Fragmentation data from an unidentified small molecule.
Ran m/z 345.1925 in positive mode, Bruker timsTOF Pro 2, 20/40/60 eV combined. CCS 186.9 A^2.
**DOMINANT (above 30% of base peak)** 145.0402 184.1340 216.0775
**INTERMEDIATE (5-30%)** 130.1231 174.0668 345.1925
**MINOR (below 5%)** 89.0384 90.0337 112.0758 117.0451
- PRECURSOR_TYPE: [M+H]+
- Neutral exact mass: 344.1848
- Which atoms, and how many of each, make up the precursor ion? C18H25N4O3+
- MS2 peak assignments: 216.0775 C11H10N3O2+; 184.1340 C10H18NO2+; 174.0668 C9H8N3O+; 145.0402 C8H5N2O+; 130.1231 C7H16NO+; 112.0758 C6H10NO+; 90.0337 C6H4N+
- How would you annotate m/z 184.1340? C10H18NO2+
- If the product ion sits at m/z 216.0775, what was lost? C7H15NO
- Neutral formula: C18H24N4O3
- Total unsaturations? 9
- What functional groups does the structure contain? amide, benzene ring, pyrazole
- In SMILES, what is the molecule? CCN(CC1CCOC1)C(=O)CCNC(=O)c1[nH]nc2ccccc12
